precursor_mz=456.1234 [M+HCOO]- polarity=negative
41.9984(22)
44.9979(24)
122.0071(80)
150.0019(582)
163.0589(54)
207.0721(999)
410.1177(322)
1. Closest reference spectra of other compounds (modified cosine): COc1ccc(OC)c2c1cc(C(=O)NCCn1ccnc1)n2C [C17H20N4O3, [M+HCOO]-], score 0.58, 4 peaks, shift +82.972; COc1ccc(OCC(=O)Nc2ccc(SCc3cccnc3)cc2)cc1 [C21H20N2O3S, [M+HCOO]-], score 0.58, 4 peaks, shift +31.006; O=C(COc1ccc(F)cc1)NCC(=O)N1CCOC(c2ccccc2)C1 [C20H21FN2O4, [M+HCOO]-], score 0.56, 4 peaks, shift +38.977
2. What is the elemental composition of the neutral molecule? C21H21N3O4S
3. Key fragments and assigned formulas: 410.1177 C21H20N3O4S-, 207.0721 C11H13NOS-, 150.0019 C7H4NOS-
4. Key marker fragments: 41.9984 = cyanate
5. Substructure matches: amide, thioether, benzene ring
6. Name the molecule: N-[4-({[5-(2H-1,3-BENZODIOXOL-5-YL)-1,3,4-OXADIAZOL-2-YL]METHYL}SULFANYL)PHENYL]PENTANAMIDE
7. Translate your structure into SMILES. CCCCC(=O)Nc1ccc(SCc2nnc(-c3ccc4c(c3)OCO4)o2)cc1
8. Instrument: Orbitrap ID-X, MSn scans merged into one pseudo-MS2
9. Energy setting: merged NCE 15/20/40/60
